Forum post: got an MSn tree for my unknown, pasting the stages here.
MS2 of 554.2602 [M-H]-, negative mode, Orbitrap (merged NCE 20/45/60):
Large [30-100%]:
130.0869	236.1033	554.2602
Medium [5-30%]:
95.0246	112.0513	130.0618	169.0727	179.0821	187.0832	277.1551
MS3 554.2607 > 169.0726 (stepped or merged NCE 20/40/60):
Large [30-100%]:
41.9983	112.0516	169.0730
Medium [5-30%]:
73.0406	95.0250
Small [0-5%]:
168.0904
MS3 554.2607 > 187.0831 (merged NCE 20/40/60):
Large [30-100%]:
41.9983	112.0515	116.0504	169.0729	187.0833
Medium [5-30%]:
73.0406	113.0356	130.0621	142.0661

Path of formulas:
C28H36N5O7- -(C22H27NO5)-> C6H9N4O2-
C28H36N5O7- -(C22H25NO4)-> C6H11N4O3-
Formula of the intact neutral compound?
C28H37N5O7
What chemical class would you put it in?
Organic acids and derivatives > Carboxylic acids and derivatives > Amino acids, peptides, and analogues
npclassifier:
Amino acids and Peptides / Small peptides / Tripeptides
Proper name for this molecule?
Leu-enkephalin
Enter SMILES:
CC(C)CC(NC(=O)C(Cc1ccccc1)NC(=O)CNC(=O)CNC(=O)C(N)Cc1ccc(O)cc1)C(=O)O
Reported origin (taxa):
Mytilus edulis
